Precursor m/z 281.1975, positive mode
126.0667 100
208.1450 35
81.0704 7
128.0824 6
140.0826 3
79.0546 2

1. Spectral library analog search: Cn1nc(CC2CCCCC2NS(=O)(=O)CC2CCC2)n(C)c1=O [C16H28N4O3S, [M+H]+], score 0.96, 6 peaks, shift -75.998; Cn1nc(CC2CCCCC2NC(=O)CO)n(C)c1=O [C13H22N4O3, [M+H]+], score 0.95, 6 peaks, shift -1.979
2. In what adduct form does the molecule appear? [M+H]+
3. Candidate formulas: C14H24N4O2 (+1.1 ppm), C12H29N2O3P (-4.8 ppm), C13H29ClN2O2 (-5.5 ppm), C13H28O6 (+5.8 ppm); 7 CHNOPSFCl formulas within 10 ppm
4. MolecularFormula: C14H24N4O2
5. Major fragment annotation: 208.1450 C11H18N3O+, 140.0826 C6H10N3O+, 128.0824 C5H10N3O+, 126.0667 C5H8N3O+, 81.0704 C6H9+
6. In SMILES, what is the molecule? CCC(=O)NC1CCCCC1Cc1nn(C)c(=O)n1C
7. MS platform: Bruker timsTOF Pro 2
8. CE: 40 eV
9. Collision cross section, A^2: 167.9
